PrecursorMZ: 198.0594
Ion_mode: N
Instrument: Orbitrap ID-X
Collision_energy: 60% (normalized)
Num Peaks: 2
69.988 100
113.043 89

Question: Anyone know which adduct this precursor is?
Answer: [M-H]-
Question: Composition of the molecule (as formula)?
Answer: C9H13NO2S
Question: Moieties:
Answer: carboxylic acid, thiazole
Question: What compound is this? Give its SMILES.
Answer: Cc1nc(CC(C)C)c(C(=O)O)s1
